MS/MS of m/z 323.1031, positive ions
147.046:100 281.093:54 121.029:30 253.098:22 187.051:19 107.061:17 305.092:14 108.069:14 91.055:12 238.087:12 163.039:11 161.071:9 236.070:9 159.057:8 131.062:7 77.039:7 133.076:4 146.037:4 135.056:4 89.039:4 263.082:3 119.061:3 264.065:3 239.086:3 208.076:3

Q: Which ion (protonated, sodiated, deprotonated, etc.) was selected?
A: [M+H]+
Q: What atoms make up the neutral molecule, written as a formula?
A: C18H14N2O4
Q: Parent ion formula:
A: C18H15N2O4+
Q: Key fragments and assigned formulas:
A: 281.093 C16H13N2O3+, 253.098 C15H13N2O2+, 147.046 C9H7O2+
Q: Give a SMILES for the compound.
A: c1cc(NC(=O)c2cc(=O)c3ccccc3o2)ccc1NC(C)=O
Q: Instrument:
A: Bruker timsTOF Pro 2
Q: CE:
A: 40 eV
Q: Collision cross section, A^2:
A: 169.6
